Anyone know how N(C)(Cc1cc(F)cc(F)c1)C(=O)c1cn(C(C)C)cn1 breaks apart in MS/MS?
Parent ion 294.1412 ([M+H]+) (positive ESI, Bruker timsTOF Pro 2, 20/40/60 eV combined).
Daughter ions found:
abundant: 137.072 [C7H9N2O+] / 95.024 [C4H3N2O+] / 294.141 [C15H18F2N3O+]
less abundant: 127.036 [C7H5F2+]
low abundance: 155.082 / 195.074
Collision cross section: 168.7
